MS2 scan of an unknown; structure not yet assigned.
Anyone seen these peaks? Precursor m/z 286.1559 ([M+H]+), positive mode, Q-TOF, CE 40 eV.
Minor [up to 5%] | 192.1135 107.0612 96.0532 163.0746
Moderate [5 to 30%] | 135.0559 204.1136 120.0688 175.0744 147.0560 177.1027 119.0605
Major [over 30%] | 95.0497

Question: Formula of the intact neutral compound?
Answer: C16H19N3O2
Question: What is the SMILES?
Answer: Cc1occc1CN(C)c1ccc(C(=O)NC2CC2)cn1
